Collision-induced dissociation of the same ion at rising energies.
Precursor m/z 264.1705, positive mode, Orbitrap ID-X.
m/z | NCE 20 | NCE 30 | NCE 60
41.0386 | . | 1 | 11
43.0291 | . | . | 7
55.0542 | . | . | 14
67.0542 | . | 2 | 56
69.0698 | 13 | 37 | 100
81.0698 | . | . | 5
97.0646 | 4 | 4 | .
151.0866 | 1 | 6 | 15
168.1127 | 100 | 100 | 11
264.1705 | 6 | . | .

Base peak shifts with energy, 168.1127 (C8H14N3O+) first, then 69.0698 (C5H9+) at the top of the ramp.
{"adduct": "[M+H]+", "formula": "C14H21N3O2", "smiles": "O=C(Nc1nnc(CC2CCCC2)o1)C1CCCC1"}
